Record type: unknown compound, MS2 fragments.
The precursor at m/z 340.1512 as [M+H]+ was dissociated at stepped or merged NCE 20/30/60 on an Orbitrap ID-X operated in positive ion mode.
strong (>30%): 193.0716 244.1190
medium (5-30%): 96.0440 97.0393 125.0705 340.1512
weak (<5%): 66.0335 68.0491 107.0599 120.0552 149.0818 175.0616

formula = C16H17N7O2
smiles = Cc1cc(C)n2nc(C(=O)N3CCC(Oc4ncccn4)C3)nc2n1
